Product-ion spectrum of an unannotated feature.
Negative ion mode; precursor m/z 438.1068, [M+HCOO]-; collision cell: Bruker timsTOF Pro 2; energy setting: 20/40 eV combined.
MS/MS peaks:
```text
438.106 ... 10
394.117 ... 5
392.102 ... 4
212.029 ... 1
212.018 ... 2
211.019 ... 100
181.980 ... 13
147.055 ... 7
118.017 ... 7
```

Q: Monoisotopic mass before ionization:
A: 393.1107
Q: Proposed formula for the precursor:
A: C17H20N5O7S-
Q: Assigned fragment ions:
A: 394.117 C16H20N5O5S-, 392.102 C16H18N5O5S-, 211.019 C8H7N2O3S-, 147.055 C8H7N2O-
Q: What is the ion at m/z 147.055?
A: C8H7N2O-
Q: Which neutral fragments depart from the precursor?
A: CH2O2 (formic acid from the adduct) to 392.102
Q: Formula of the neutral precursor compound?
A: C16H19N5O5S
Q: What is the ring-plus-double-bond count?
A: 10
Q: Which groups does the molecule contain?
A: alcohol; sulfonamide; pyridine; pyrrolidine
Q: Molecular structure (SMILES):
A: C1(c2nc(CC)no2)CC(O)CN1S(=O)(=O)c1cnc2onc(CC)c2c1
